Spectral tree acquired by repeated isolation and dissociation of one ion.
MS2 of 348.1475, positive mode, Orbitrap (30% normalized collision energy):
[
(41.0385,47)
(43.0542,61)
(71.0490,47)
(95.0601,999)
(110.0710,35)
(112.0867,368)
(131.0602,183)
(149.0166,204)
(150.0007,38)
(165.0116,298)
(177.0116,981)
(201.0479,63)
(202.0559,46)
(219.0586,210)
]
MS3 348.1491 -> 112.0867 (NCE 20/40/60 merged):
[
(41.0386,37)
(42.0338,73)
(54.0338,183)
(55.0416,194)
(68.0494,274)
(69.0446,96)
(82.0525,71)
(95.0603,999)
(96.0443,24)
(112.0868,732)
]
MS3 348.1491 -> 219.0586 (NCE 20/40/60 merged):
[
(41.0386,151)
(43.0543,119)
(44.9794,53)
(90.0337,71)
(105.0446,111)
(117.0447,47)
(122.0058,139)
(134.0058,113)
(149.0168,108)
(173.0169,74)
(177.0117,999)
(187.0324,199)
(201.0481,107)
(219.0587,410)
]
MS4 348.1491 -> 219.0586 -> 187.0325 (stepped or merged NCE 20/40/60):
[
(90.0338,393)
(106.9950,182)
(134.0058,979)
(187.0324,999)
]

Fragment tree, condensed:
C16H22N5O2S+ -(C11H12N2O2S)-> C5H10N3+
C16H22N5O2S+ -(C5H11N3O)-> C11H11N2OS+ -(CH4O)-> C10H7N2S+
{"adduct": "[M+H]+", "formula": "C16H21N5O2S", "smiles": "CCCCNc1cc(C#N)ccc1S(=O)(=O)NCCc1cn[nH]c1"}
